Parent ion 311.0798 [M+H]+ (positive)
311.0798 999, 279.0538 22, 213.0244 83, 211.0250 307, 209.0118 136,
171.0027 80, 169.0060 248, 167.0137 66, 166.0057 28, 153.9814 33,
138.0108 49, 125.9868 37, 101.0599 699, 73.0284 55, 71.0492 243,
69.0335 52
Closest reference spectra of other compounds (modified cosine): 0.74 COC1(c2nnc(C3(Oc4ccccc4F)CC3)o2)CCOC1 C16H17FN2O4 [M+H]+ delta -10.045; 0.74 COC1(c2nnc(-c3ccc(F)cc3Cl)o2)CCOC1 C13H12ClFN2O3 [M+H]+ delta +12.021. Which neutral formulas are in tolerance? C14H15ClN2O4 (+1.6 ppm), C13H15N2O5P (+2.1 ppm), C7H17F3N4O2S2 (-6.4 ppm), C13H15F4O2P (-6.6 ppm), C13H12F2N4OS (+8.2 ppm); 65 CHNOPSFCl formulas within 10 ppm. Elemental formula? C14H15ClN2O4. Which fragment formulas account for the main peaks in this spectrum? 209.0118 C9H6ClN2O2+; 101.0599 C5H9O2+; 73.0284 C3H5O2+; 71.0492 C4H7O+; 69.0335 C4H5O+. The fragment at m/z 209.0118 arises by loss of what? C5H10O2. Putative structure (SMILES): O(C)C1(c2nnc(-c3c(Cl)cccc3OC)o2)CCOC1. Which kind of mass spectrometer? Bruker timsTOF Pro 2. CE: 20/40/60 eV combined. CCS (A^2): 165.8.
